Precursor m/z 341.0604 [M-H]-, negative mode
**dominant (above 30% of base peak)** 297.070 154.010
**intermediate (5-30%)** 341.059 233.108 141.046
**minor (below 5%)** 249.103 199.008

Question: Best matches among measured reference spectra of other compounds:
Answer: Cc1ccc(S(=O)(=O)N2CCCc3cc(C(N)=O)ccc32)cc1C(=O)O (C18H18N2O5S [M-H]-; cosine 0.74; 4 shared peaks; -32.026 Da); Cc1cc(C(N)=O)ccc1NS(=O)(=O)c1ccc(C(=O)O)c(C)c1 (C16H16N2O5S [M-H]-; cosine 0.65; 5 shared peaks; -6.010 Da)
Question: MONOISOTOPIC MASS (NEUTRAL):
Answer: 342.0674
Question: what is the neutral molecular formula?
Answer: C17H14N2O4S
Question: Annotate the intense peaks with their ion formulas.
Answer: 297.070 C16H13N2O2S-; 154.010 C7H6O2S-; 141.046 C9H5N2-
Question: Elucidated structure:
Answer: Cc1cc(S(=O)(=O)N2CCc3ccc(C#N)cc32)ccc1C(=O)O
Question: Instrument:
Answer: Bruker timsTOF Pro 2
Question: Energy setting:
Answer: 20 eV
Question: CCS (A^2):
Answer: 179.4
